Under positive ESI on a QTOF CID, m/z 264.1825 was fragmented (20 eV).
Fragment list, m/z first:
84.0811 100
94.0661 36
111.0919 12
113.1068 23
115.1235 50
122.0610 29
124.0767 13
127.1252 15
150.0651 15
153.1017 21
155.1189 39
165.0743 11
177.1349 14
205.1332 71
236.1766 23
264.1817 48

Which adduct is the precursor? [M+H]+. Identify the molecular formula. C13H21N5O. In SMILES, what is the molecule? CNC1CCCN(C(=O)Cn2cc(C3CC3)nn2)C1.
